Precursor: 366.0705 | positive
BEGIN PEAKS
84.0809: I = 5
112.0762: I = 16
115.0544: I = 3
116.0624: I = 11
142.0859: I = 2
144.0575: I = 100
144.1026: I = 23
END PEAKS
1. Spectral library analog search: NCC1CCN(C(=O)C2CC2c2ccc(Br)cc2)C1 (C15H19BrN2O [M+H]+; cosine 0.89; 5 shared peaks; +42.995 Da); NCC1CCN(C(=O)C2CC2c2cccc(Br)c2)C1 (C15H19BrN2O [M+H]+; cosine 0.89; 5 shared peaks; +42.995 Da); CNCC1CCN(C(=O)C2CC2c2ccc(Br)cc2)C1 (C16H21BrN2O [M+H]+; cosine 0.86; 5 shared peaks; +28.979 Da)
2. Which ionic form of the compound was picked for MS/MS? [M+H]+
3. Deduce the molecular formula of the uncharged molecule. C17H20BrNO3
4. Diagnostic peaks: 84.0809 = tetrahydropyridinium (piperidine type)
5. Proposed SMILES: COC(=O)C1CCN(C(=O)C2CC2c2cccc(Br)c2)CC1
6. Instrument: Bruker timsTOF Pro 2
7. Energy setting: 40 eV
8. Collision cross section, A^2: 180.2
